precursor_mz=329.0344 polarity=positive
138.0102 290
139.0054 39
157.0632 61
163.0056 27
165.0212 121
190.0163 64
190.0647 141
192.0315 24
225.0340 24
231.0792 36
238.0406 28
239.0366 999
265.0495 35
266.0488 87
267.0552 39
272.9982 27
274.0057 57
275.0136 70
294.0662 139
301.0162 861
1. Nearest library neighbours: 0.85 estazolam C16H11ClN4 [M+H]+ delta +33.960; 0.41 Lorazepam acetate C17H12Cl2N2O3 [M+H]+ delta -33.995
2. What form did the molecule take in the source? [M+H]+
3. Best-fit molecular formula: C16H10Cl2N4
4. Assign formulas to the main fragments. 294.0662 C16H11ClN4+, 190.0647 C14H8N+, 190.0163 C9H5ClN3+, 157.0632 C9H7N3+, 138.0102 C7H5ClN+
5. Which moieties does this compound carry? benzene ring, aryl chloride
6. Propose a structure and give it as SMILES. Clc1ccc2c(c1)C(c1ccccc1Cl)=NCc1nncn1-2
7. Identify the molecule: 1-Desmethyl Triazolam
8. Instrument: Orbitrap ID-X
9. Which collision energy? 60% (normalized)
